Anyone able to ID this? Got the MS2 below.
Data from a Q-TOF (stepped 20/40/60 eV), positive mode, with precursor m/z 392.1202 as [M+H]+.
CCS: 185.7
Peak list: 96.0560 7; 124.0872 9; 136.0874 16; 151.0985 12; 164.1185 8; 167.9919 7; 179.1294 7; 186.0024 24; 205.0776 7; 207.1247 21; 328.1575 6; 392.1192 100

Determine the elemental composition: C17H18FN5O3S. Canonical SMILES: CCn1nccc1N1CCCC(NS(=O)(=O)c2cccc(F)c2C#N)C1=O.
